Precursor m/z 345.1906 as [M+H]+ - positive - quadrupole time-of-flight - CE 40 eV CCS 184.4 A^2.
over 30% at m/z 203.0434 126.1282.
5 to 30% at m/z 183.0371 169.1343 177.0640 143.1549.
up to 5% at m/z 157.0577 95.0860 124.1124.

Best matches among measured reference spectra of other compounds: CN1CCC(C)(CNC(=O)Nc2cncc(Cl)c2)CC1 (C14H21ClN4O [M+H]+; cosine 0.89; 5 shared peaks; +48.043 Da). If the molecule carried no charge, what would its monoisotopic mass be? 344.1824. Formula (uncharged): C16H23F3N4O. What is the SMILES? Cc1cc(NC(=O)NCC2CCCCN(C)C2)cnc1C(F)(F)F.
